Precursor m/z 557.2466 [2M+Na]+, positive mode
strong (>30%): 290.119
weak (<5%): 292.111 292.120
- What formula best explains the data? C14H21NO2S
- Assign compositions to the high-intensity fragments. 290.119 C14H21NNaO2S+
- MS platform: Bruker timsTOF Pro 2
- Which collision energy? 40 eV
- CCS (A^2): 247.0
